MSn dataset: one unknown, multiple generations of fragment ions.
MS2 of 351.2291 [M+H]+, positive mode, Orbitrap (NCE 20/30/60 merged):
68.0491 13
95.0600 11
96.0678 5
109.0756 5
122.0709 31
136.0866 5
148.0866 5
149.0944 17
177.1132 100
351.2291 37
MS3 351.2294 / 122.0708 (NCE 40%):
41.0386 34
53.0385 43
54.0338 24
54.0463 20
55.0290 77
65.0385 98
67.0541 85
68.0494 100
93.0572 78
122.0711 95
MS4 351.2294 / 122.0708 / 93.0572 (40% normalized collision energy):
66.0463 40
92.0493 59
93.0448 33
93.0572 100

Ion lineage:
C20H27N6+, minus C14H19N3 gives C6H8N3+, minus HN2 gives C6H7N+
Formula	C20H26N6
Smiles	CC(C)(C)c1nc2ccccc2n1C1CN(Cc2nnc3n2CCC3)C1
